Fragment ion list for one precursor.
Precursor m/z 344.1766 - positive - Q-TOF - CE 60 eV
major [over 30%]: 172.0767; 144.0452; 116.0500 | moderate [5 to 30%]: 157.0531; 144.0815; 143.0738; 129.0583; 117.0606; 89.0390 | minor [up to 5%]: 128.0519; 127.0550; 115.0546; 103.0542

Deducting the [M+H]+ adduct from the precursor gives 344.1766 - 1.0073 = 343.1693 Da.
Within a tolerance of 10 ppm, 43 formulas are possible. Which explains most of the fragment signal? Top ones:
C19H22FN3O2 -0.8 ppm, 96%
C20H26NO2P -2.3 ppm, 96%
C22H21N3O +2.5 ppm, 96%
Rather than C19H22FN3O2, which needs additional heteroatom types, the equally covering C22H21N3O is selected (+2.5 ppm, RDBE 14).
Going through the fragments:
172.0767 C11H10NO+, loss of C11H12N2
157.0531 C10H7NO+, loss of C12H15N2
144.0815 C10H10N+, loss of C12H12N2O
144.0452 C9H6NO+, loss of C13H16N2
143.0738 C10H9N+, loss of C12H13N2O
129.0583 C9H7N+, loss of C13H15N2O
116.0500 C8H6N+, loss of C14H16N2O
115.0546 C9H7+, loss of C13H15N3O
89.0390 C7H5+, loss of C15H17N3O
Hence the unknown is CCn1cc(C(=O)N(Cc2ccc(C#N)cc2)C2CC2)c2ccccc21, corresponding to C22H21N3O.
